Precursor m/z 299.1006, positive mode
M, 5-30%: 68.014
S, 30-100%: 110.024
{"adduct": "[M+H]+", "formula": "C14H13F3N2O2", "precursor_ion": "C14H14F3N2O2+", "smiles": "CCN(C(=O)c1ncoc1C)c1ccc(C(F)(F)F)cc1", "instrument": "Bruker timsTOF Pro 2", "collision_energy": "40 eV", "ccs": "159.5"}
